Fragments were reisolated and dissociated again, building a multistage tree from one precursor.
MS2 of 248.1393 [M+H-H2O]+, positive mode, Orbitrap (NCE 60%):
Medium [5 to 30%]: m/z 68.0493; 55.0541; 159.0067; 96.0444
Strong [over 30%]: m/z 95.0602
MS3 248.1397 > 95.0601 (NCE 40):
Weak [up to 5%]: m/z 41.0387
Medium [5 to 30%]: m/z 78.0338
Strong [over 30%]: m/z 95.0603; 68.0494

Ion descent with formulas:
C13H18N3O2+ -(C8H11NO2)-> C5H7N2+
{"formula": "C13H19N3O3", "name": "pyroxamide", "smiles": "C(=O)(CCCCCCC(=O)NO)Nc1cccnc1"}
